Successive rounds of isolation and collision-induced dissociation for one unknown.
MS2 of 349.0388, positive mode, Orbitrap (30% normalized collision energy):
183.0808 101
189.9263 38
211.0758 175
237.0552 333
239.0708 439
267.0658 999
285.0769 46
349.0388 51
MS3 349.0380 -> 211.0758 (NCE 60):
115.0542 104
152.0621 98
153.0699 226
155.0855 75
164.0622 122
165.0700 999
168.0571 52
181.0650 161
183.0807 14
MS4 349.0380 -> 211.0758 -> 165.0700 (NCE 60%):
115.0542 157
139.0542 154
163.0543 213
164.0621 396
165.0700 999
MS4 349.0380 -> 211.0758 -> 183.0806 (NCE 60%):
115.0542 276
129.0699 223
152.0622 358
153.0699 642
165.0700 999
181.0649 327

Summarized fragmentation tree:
C16H13O7S+ -(C2H2O5S)-> C14H11O2+ -(CH2O2)-> C13H9+
C16H13O7S+ -(C2H2O5S)-> C14H11O2+ -(CO)-> C13H11O+
ADDUCT	[M+H]+
FORMULA	C16H12O7S
SMILES	COc1ccc(-c2coc3cc(O)ccc3c2=O)cc1S(=O)(=O)O
